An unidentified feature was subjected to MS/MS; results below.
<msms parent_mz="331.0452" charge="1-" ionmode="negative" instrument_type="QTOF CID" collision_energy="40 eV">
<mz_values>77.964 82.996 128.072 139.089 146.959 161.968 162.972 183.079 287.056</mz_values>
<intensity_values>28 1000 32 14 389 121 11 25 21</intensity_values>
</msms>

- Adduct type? [M-H]-
- Top-ranked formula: C12H16N2O5S2
- 2D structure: O=C(O)C1CCN(C(=O)CNS(=O)(=O)c2cccs2)CC1
